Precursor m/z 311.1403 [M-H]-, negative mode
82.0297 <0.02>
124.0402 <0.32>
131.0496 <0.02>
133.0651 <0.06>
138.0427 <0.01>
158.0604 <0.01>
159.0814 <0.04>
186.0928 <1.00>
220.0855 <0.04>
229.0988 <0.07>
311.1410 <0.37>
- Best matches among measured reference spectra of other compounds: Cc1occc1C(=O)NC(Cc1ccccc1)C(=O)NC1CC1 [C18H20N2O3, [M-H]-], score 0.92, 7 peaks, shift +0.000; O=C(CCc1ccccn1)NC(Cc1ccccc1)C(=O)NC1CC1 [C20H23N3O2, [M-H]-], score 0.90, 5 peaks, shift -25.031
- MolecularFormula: C18H20N2O3
- Assigned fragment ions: 229.0988 C13H13N2O2-, 220.0855 C11H12N2O3-, 186.0928 C12H12NO-, 133.0651 C9H9O-, 124.0402 C6H6NO2-
- Translate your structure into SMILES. Cc1ccoc1C(=O)NC(Cc1ccccc1)C(=O)NC1CC1
- Which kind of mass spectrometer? Bruker timsTOF Pro 2
- Energy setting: 20 eV
- CCS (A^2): 176.8
